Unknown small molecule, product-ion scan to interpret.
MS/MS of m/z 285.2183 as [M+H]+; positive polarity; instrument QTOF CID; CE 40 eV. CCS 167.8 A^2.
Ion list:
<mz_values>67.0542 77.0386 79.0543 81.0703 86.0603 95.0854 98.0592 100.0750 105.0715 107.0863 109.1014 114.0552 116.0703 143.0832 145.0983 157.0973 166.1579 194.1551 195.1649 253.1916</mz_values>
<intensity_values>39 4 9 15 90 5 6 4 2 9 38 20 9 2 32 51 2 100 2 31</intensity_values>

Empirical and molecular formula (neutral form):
C15H28N2O3
Give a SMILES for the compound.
CNC(=O)C1CN(CC2(OC)CCCCCC2)CCO1
